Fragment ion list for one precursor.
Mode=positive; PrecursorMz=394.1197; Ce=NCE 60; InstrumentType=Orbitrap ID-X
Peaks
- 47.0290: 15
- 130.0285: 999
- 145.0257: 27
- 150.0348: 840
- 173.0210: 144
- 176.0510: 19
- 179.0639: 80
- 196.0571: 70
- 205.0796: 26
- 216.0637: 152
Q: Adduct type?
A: [M+H]+
Q: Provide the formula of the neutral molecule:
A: C19H18F3N3OS
Q: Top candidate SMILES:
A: Cc1nn(CCNC(=O)c2ccccc2C(F)(F)F)c(C)c1-c1cccs1
